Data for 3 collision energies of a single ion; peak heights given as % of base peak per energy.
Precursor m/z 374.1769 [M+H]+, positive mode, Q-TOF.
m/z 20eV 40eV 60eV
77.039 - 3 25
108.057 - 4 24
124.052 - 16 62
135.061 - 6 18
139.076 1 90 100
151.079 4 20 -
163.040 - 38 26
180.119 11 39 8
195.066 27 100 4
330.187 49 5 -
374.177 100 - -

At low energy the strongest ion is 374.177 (C21H25FNO4+), but at high energy 139.076 (C8H11O2+) outgrows it.
Question: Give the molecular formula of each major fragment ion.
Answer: 330.187 C20H25FNO2+; 195.066 C10H11O4+; 180.119 C11H15FN+; 163.040 C9H7O3+; 151.079 C9H10FN+; 139.076 C8H11O2+; 135.061 C9H8F+; 108.057 C7H8O+
Question: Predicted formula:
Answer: C21H24FNO4
Question: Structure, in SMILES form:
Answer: COc1cc(OC)cc(C(C(=O)O)N2CCc3ccc(F)cc3C(C)C2)c1
